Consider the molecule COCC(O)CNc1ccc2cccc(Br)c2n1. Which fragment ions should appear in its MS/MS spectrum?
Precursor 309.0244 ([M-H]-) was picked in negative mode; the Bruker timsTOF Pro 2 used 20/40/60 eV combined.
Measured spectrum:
Dominant: 78.919. Intermediate: 222.968, 222.972, 236.984, 309.026.
Collision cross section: 161.0
